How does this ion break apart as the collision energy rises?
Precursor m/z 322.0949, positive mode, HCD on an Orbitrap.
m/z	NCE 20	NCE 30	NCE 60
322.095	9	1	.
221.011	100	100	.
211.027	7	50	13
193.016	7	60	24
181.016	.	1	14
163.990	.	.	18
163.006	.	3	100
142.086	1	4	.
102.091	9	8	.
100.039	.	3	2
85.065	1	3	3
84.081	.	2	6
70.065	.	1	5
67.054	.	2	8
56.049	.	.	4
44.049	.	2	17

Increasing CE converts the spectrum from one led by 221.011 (C10H6ClN2O2+) to one led by 163.006 (C8H4ClN2+).
Precursor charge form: [M+H]+
Q: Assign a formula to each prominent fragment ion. 221.011 C10H6ClN2O2+; 193.016 C9H6ClN2O+; 181.016 C8H6ClN2O+; 163.990 C8H3ClNO+; 163.006 C8H4ClN2+; 44.049 C2H6N+
Composition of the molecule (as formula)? C15H16ClN3O3
Connectivity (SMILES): O=C(Cn1cnc2cc(Cl)ccc2c1=O)NCC1CCCO1
